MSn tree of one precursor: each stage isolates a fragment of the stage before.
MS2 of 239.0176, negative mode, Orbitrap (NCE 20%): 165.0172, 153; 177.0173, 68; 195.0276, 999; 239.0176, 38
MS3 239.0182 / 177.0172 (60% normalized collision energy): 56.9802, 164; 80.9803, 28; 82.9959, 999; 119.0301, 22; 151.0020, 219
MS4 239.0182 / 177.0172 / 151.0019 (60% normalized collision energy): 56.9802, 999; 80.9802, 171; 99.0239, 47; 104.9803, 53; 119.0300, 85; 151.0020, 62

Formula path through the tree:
C11H8FO3S-, minus CH2O3 gives C10H6FS-, minus C2H2 gives C8H4FS-
Question: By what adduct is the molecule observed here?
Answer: [M-H]-
Question: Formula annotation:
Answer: C11H9FO3S
Question: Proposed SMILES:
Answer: COCc1c(C(=O)O)sc2cccc(F)c12
Question: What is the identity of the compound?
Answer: 4-fluoro-3-(methoxymethyl)-1-benzothiophene-2-carboxylic acid
